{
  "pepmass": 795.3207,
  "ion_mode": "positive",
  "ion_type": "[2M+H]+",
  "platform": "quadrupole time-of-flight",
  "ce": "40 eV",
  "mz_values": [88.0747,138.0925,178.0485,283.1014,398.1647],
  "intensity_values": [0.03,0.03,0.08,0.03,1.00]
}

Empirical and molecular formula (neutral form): C20H23N5O2S. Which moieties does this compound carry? amide, aniline nitrogen, benzene ring, morpholine, pyrazole, thiazole. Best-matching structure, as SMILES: Cn1cc(-c2csc(CNc3ccc(CC(=O)N4CCOCC4)cc3)n2)cn1. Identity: 2-[4-({[4-(1-methyl-1H-pyrazol-4-yl)-1,3-thiazol-2-yl]methyl}amino)phenyl]-1-(morpholin-4-yl)ethan-1-one.
